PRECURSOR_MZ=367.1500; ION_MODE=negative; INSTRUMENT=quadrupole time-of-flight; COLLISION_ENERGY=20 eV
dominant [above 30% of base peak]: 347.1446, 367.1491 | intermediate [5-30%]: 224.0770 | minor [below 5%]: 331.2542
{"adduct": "[M-H]-", "candidate_formulas": "C18H25FN2O3S (+0.8 ppm), C15H24ClF3N4O (-4.9 ppm), C10H21F5N6O3 (-6.1 ppm); 82 CHNOPSFCl formulas within 10 ppm", "formula": "C18H25FN2O3S", "neutral_losses": "FH (hydrogen fluoride) to 347.1446", "rdbe": "7", "smiles": "O=C(NC1CCCCC1F)c1ccc(S(=O)(=O)N2CCCCC2)cc1"}
